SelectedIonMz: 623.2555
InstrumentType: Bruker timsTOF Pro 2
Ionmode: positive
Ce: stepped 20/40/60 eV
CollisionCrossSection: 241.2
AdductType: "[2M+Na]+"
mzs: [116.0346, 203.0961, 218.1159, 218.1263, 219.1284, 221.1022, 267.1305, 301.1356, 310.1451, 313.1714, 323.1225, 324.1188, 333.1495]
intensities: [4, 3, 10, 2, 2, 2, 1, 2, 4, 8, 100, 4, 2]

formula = C14H16N6O2
precursor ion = C28H32N12NaO4+
rdbe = 10
groups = methoxy, benzene ring
smiles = COc1ccc(CN(C)c2ccc3nnnn3n2)c(OC)c1
